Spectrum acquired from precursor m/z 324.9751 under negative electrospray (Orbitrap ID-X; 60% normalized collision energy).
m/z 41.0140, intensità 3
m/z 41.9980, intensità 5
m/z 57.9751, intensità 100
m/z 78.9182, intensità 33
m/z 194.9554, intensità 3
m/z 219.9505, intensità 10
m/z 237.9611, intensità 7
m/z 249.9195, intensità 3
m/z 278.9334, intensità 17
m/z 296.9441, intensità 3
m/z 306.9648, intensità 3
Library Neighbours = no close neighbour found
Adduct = [M-H]-
Formula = C11H11BrN4OS
Smiles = c1(SCC)nc(=O)c(-c2cc(Br)ccc2N)n[nH]1
